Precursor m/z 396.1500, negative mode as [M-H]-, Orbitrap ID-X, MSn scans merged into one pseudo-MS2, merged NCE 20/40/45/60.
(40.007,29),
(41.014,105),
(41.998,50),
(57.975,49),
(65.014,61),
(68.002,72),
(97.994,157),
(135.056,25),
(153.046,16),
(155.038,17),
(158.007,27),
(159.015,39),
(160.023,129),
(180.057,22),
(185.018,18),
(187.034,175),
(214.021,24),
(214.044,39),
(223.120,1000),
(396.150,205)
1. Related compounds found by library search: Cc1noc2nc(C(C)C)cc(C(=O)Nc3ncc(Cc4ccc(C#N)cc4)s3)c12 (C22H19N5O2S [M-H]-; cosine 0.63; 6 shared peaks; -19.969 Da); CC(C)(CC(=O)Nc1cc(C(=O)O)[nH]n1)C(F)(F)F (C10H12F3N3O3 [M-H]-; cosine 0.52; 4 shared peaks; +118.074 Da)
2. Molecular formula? C20H23N5O2S
3. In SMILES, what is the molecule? CN(C)C(=O)N1CCC(C(=O)Nc2ncc(Cc3ccc(C#N)cc3)s2)CC1
